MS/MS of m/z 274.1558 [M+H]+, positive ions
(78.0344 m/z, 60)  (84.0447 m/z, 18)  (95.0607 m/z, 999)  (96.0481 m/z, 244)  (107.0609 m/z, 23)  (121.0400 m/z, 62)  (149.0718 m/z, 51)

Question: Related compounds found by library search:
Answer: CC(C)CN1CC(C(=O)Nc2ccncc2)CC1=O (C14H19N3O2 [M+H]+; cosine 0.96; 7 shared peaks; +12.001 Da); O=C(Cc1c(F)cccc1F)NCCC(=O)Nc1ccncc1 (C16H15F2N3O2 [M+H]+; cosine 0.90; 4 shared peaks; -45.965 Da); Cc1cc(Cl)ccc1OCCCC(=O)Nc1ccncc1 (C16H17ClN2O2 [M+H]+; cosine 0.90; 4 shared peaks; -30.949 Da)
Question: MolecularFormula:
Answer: C15H19N3O2
Question: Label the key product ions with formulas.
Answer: 149.0718 C8H9N2O+; 121.0400 C6H5N2O+; 95.0607 C5H7N2+; 78.0344 C5H4N+
Question: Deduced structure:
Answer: O=C(Nc1ccncc1)C1CC(=O)N(C2CCCC2)C1
Question: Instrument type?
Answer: Bruker timsTOF Pro 2
Question: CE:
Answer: 60 eV
Question: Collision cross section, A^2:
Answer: 170.8
